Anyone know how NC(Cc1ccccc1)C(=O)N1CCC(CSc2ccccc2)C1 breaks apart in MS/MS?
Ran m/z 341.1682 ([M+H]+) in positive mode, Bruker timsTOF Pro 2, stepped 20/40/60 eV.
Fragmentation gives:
341.169 -> 50
324.143 -> 2
220.080 -> 3
194.101 -> 100
177.074 -> 7
135.027 -> 3
123.027 -> 3
120.081 -> 79
103.055 -> 19
93.070 -> 3
91.055 -> 3
84.081 -> 7
77.039 -> 4
Collision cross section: 176.9
